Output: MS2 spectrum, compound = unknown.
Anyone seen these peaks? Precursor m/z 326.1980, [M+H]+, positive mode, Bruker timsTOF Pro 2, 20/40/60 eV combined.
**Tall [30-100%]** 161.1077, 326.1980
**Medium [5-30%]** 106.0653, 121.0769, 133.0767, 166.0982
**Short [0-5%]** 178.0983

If [M+H]+ is correct, the neutral compound is 326.1980 - 1.0073 = 325.1907 Da.
With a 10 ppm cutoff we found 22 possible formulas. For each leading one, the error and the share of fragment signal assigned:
C18H23N5O +1.4 ppm, 100%
C15H24FN5O2 -2.1 ppm, 100%
C16H28N3O2P -3.7 ppm, 100%
C17H28ClN3O -4.2 ppm, 100%
Rather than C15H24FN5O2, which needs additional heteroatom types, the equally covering C18H23N5O is selected (+1.4 ppm, RDBE 10).
Subformula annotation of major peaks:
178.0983 C9H12N3O+, loss of C9H12N2
166.0982 C8H12N3O+, loss of C10H12N2
161.1077 C10H13N2+, loss of C8H11N3O
133.0767 C8H9N2+, loss of C10H15N3O
121.0769 C7H9N2+, loss of C11H15N3O
106.0653 C7H8N+, loss of C11H16N4O
Pieces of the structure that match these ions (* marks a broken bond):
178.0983 *CNC(=O)C1CCn2cncc2C1
166.0982 *NC(=O)C1CCn2cncc2C1
161.1077 *Cc1ccc(N2CCCC2)nc1
121.0769 *C1CCn2cncc2C1
Assigned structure O=C(NCc1ccc(N2CCCC2)nc1)C1CCn2cncc2C1; molecular formula C18H23N5O.
